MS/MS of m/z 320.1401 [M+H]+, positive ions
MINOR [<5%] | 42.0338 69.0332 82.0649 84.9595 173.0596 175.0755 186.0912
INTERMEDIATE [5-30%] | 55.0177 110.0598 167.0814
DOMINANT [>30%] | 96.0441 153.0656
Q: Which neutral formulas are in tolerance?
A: C13H23Cl2N5 (-0.7 ppm), C16H18FN3O3 (-1.2 ppm), C17H22NO3P (-2.8 ppm), C10H24Cl2FN5O (-4.3 ppm); 22 CHNOPSFCl formulas within 5 ppm
Q: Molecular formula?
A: C16H18FN3O3
Q: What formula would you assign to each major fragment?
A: 167.0814 C8H11N2O2+, 153.0656 C7H9N2O2+, 55.0177 C3H3O+, 42.0338 C2H4N+
Q: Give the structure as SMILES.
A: Cc1ccc(NC(=O)CCc2c(C)[nH]c(=O)n(C)c2=O)cc1F
Q: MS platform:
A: Orbitrap ID-X
Q: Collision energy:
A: 60% (normalized)
